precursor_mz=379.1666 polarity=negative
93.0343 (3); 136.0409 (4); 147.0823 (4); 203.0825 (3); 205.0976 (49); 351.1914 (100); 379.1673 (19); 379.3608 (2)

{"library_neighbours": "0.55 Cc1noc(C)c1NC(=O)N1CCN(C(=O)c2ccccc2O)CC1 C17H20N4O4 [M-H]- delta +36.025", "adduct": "[M-H]-", "neutral_mass": "380.1736", "formula": "C22H24N2O4", "smiles": "O=C(CC1CCOc2ccccc21)N1CCN(C(=O)c2ccccc2O)CC1", "instrument": "Bruker timsTOF Pro 2", "collision_energy": "20/40/60 eV combined", "ccs": "203.0"}
